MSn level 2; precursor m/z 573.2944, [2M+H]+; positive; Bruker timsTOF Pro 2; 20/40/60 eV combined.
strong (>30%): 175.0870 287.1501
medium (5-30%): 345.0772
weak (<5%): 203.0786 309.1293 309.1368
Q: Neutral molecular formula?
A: C15H18N4O2
Q: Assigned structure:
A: CC(C)c1noc(CNc2ccc3c(c2)CCNC3=O)n1
